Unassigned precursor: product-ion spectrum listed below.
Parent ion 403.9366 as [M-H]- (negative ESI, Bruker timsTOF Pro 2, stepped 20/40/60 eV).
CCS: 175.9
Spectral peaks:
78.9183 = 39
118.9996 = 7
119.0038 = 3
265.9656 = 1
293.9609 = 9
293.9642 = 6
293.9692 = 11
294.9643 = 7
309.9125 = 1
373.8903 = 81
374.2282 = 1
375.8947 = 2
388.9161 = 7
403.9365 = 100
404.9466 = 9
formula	C14H13BrClNO4S
smiles	c1(NS(=O)(=O)c2ccccc2Br)cc(OC)c(Cl)cc1OC
